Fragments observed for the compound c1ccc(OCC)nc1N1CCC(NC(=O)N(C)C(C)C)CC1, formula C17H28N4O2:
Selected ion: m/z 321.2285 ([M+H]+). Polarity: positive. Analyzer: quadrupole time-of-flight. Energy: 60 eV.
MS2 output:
    Peak m/z    abundance   assignment
      66.035            3       C4H4N+
      78.034            4       C5H4N+
      80.051            3       C5H6N+
      82.066            4       C5H8N+
      84.082           23      C5H10N+
      94.029           35      C5H4NO+
     105.045           13      C6H5N2+
     121.040            3     C6H5N2O+
     121.077            2      C7H9N2+
     123.056          100     C6H7N2O+
     125.072            3     C6H9N2O+
     131.061            8      C8H7N2+
     135.056           10     C7H7N2O+
     149.072           26     C8H9N2O+
     151.088            3    C8H11N2O+
     159.092            2    C10H11N2+
     175.088            7   C10H11N2O+
     177.103           15   C10H13N2O+
     203.083            2  C11H11N2O2+
     220.109            6  C11H14N3O2+
